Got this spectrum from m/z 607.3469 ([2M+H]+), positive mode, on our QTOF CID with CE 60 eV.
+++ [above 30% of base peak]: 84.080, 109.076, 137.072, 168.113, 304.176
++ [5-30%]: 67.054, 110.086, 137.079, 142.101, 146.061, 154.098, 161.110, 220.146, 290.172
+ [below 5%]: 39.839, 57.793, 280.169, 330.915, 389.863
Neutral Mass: 303.1695
Precursor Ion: C30H43N10O4+
Formula: C15H21N5O2
Smiles: Cc1c(CC(=O)NC2CCCC2Oc2cn[nH]c2)cnn1C
